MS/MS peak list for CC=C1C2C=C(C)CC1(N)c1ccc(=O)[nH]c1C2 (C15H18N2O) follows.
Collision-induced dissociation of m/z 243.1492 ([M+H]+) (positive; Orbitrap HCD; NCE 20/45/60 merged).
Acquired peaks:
226.1231 -- 100 <C15H16NO+>
197.0838 -- 18 <C13H11NO+>
196.0759 -- 17 <C13H10NO+>
243.1498 -- 16 <C15H19N2O+>
211.0996 -- 12 <C14H13NO+>
210.0917 -- 9 <C14H12NO+>
184.0760 -- 9 <C12H10NO+>
198.0917 -- 7 <C13H12NO+>
182.0602 -- 6 <C12H8NO+>
154.0651 -- 6 <C11H8N+>
168.0808 -- 5 <C12H10N+>
106.0652 -- 5 <C7H8N+>
169.0887 -- 5 <C12H11N+>
134.0601 -- 4 <C8H8NO+>
208.1125 -- 4 <C15H14N+>
79.0542 -- 4 <C6H7+>
